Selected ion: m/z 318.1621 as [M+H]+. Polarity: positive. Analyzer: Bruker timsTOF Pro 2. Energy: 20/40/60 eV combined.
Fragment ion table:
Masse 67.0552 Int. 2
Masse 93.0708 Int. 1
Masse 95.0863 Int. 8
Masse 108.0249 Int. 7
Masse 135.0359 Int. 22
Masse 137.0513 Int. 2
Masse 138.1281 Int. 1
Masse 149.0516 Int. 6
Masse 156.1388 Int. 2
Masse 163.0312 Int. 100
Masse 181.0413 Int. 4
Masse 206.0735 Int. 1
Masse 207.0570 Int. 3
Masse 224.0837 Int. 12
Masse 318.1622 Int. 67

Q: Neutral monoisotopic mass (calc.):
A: 317.1540
Q: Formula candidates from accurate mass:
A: C17H20FN3O2 (+2.7 ppm), C9H24FN5O4S (+4.8 ppm), C10H25F2N5S2 (+9.1 ppm); 31 CHNOPSFCl formulas within 10 ppm
Q: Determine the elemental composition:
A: C17H20FN3O2
Q: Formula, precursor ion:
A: C17H21FN3O2+
Q: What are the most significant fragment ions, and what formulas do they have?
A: 224.0837 C10H11FN3O2+, 163.0312 C8H4FN2O+, 135.0359 C7H4FN2+
Q: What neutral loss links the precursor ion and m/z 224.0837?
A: C7H10
Q: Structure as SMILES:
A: O=C(c1cc2[nH]cnc2cc1F)N1CCOC2(CCCCC2)C1
